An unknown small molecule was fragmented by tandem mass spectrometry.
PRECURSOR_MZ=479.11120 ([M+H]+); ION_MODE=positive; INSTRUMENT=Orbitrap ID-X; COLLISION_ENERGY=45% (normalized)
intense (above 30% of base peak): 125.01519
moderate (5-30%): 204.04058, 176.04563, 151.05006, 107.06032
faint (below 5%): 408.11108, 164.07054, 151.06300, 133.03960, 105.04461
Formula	C24H19ClN4O5
Smiles	O=C(Cn1c(=O)n(Cc2ccc(Cl)cc2)c(=O)c2ncccc21)Nc1ccc2c(c1)OCCO2
